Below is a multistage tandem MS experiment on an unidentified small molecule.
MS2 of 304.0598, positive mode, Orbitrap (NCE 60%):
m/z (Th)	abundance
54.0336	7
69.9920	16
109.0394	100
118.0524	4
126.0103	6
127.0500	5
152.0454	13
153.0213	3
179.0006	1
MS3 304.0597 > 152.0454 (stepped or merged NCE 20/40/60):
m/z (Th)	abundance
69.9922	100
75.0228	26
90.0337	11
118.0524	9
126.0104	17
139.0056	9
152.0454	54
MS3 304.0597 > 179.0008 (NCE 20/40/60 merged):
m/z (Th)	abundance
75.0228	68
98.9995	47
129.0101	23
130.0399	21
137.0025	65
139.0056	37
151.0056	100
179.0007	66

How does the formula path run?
C13H11ClN5O2+ -(C5H7N3O)-> C8H4ClN2O+
ADDUCT: [M+H]+
FORMULA: C13H10ClN5O2
SMILES: Cn1nccc1C(=O)Nc1nnc(-c2ccccc2Cl)o1
